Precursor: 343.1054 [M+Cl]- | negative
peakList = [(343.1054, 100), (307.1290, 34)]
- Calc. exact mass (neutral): 308.1372
- Formula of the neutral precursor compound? C15H20N2O5
- What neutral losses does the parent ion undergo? ClH (hydrogen chloride) to 307.1290
- What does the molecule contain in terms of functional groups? amide; alcohol; methoxy; benzene ring
- SMILES: COCCC(C)(O)CNC(=O)Cn1c(=O)oc2ccccc21
- Instrument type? Orbitrap ID-X
- Which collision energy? 15% (normalized)
